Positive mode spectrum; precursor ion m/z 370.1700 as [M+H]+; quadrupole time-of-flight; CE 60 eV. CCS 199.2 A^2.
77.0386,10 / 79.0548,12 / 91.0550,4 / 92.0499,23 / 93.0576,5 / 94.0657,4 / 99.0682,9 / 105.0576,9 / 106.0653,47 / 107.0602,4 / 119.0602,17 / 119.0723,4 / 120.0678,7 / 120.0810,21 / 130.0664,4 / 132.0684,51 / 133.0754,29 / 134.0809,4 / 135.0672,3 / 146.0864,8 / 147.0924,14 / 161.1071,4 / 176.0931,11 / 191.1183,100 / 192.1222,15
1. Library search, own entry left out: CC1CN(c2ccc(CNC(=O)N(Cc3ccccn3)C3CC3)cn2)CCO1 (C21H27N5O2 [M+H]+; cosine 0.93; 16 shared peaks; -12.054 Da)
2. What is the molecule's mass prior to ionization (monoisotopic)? 369.1623
3. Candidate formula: C19H23N5OS
4. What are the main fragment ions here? 191.1183 C11H15N2O+, 133.0754 C8H9N2+, 132.0684 C8H8N2+
5. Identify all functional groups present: pyridine; morpholine; thiophene; pyrimidine
6. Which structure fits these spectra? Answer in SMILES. Cc1nc(NCc2ccc(N3CCOC(C)C3)nc2)c2c(C)csc2n1
